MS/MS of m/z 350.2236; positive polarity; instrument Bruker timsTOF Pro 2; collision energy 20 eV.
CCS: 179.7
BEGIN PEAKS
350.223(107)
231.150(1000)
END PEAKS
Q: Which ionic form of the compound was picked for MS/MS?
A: [M+H]+
Q: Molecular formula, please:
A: C22H27N3O
Q: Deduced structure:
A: NC(=O)c1ccc(CN2CCC(CN3CCc4ccccc43)CC2)cc1
